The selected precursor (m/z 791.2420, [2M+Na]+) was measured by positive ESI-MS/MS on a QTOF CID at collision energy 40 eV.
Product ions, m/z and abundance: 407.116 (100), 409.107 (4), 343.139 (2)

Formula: C19H20N4O3S
